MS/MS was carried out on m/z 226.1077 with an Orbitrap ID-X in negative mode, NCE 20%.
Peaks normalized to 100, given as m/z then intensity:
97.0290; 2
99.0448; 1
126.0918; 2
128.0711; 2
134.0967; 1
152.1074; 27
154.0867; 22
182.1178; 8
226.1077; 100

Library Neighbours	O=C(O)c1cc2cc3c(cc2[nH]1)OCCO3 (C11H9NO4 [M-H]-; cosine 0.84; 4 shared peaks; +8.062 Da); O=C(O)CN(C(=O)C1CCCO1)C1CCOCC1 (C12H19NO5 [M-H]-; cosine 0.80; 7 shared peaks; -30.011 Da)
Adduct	[M-H]-
Formula	C11H17NO4
Name	1-(oxolane-2-carbonyl)piperidine-2-carboxylic acid
Smiles	O=C(O)C1CCCCN1C(=O)C1CCCO1
